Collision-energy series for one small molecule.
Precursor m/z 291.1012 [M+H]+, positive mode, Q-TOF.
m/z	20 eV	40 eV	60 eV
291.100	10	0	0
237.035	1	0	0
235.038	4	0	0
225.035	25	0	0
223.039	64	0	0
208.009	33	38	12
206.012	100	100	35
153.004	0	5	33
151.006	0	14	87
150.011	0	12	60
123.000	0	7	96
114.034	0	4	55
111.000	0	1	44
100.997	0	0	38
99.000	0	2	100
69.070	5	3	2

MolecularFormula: C14H15ClN4O. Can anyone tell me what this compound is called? 2-(4-chlorophenyl)-N-(1-methylcyclobutyl)-2H-1,2,3-triazole-4-carboxamide. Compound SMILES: CC1(NC(=O)c2cnn(-c3ccc(Cl)cc3)n2)CCC1.
